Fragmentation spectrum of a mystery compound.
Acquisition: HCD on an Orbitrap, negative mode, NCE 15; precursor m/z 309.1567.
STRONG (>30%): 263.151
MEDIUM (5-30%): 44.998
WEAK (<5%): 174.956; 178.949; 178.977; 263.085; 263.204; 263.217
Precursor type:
[M+HCOO]-
What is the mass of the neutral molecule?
264.1586
Calculated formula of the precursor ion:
C14H21N4O4-
Label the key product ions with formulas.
263.151 C13H19N4O2-
Assign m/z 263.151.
C13H19N4O2-
Which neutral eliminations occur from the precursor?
CH2O2 (formic acid from the adduct) to 263.151
From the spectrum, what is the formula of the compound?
C13H20N4O2
Rings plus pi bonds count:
6
Detected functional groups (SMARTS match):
amide; lactam; pyrazole
Identify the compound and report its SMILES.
CC(C)Cn1cc(NC(=O)C2CCNC(=O)C2)cn1
